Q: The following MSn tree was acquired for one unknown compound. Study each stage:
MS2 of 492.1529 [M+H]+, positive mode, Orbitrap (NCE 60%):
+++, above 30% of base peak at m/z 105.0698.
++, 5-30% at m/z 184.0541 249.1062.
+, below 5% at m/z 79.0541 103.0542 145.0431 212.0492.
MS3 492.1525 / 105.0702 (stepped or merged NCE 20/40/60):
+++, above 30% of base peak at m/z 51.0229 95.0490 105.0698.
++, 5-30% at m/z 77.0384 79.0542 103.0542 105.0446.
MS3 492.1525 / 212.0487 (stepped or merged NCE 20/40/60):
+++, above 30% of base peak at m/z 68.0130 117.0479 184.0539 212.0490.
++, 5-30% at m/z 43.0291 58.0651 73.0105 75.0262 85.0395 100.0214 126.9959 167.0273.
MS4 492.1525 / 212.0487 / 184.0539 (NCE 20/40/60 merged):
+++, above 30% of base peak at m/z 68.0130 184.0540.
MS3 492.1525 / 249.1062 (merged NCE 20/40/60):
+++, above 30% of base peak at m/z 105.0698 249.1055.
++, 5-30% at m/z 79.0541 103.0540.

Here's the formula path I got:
C25H26N5O2S2+, minus C17H17N5O2S2 gives C8H9+
C25H26N5O2S2+, minus C17H16N2S gives C8H10N3O2S+, minus CO gives C7H10N3OS+
FORMULA	C25H25N5O2S2
SMILES	CCC(Sc1nc(=O)cc(N)n1CCc1ccccc1)C(=O)Nc1nc(-c2ccccc2)cs1
